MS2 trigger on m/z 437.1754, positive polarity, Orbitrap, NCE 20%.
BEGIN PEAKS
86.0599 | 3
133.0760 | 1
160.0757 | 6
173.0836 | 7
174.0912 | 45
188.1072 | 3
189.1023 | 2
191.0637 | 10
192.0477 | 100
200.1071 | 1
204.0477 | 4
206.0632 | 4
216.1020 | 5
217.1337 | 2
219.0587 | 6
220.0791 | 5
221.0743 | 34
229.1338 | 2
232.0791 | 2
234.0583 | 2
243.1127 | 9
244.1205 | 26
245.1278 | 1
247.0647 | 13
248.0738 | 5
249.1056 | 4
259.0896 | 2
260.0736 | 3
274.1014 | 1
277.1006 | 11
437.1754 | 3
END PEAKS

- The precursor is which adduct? [M+H]+
- What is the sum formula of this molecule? C22H24N6O2S
- Peak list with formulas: 277.1006 C14H17N2O2S+, 248.0738 C13H14NO2S+, 247.0647 C11H11N4OS+, 243.1127 C14H15N2O2+, 216.1020 C13H14NO2+, 174.0912 C11H12NO+, 173.0836 C11H11NO+, 160.0757 C10H10NO+
- Chemical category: Azoles / Tetrazoles
- Functional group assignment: amide, methoxy, thioether, benzene ring, indole
- What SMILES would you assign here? COc1ccc2c(CCNC(=O)C(C)Sc3nnnn3-c3cccc(C)c3)c[nH]c2c1
